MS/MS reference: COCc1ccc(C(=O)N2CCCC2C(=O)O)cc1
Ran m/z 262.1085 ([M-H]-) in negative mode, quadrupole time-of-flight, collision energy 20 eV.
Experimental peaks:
'121.065' '0.43' = C8H9O-, '134.037' '0.09' = C8H6O2-, '158.097' '0.27' = C11H12N-, '186.092' '0.78' = C12H12NO-, '190.088' '0.10' = C11H12NO2-, '216.103' '0.34' = C13H14NO2-, '218.119' '0.28' = C13H16NO2-, '262.109' '1.00' = C14H16NO4-
